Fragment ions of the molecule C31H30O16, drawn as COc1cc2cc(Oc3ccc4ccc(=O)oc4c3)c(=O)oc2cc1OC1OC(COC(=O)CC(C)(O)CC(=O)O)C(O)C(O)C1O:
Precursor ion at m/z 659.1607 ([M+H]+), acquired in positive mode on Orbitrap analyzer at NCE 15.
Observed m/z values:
# s (above 30% of base peak)
353.066 [C19H13O7+]
# m (5-30%)
127.039 [C6H7O3+] 145.049 [C6H9O4+]
# w (below 5%)
163.060 [C6H11O5+] 271.081 [C12H15O7+]
